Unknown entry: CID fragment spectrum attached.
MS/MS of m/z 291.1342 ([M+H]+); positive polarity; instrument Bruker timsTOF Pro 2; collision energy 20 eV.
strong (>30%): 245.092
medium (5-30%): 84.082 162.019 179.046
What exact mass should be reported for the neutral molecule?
290.1267
Interpreted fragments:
245.092 C13H13N2O3+; 179.046 C8H7N2O3+; 162.019 C8H4NO3+; 84.082 C5H10N+
Which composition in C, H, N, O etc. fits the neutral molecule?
C15H18N2O4
Note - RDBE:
8
Proposed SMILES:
CCOC1CCCC1NC(=O)c1cccc2oc(=O)[nH]c12
